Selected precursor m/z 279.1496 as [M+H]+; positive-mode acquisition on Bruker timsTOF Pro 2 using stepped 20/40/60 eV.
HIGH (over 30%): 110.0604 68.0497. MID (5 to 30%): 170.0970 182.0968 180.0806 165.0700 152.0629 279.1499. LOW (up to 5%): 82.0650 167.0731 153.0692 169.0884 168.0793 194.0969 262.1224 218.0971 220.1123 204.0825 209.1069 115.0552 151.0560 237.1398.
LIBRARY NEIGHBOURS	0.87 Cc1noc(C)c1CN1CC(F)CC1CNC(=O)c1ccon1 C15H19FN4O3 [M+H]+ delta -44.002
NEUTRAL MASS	278.1419
FORMULA	C18H18N2O
FRAGMENTS	182.0968 C13H12N+; 180.0806 C13H10N+; 170.0970 C12H12N+; 165.0700 C13H9+; 152.0629 C12H8+; 110.0604 C6H8NO+; 82.0650 C5H8N+; 68.0497 C4H6N+
SMILES	Cc1noc(C)c1CNc1ccccc1-c1ccccc1
NAME	N-[(3,5-dimethyl-1,2-oxazol-4-yl)methyl]-[1,1'-biphenyl]-2-amine
